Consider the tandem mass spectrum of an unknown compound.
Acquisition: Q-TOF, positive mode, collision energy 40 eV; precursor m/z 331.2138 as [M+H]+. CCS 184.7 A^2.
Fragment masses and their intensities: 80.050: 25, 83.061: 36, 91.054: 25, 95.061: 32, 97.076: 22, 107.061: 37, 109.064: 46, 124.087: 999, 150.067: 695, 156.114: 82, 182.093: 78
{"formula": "C18H26N4O2", "smiles": "c1ccccc1C(C)(C)CNC(=O)Nc1cc(CCOC)nn1C"}
